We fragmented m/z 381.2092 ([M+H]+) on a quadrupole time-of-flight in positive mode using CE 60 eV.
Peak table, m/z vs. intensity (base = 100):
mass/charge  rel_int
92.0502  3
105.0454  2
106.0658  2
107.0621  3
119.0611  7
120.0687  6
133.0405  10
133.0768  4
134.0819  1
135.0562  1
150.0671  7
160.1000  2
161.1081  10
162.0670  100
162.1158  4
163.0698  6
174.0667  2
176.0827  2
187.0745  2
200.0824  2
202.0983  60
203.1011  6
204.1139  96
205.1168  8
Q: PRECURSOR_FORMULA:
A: C22H26FN4O+
Q: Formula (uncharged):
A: C22H25FN4O
Q: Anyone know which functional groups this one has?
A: aniline nitrogen, urea, benzene ring, pyridine, pyrrolidine, aryl fluoride
Q: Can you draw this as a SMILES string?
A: O=C(NCc1ccc(N2CCCC2)nc1)N1CC=C(c2ccc(F)cc2)CC1
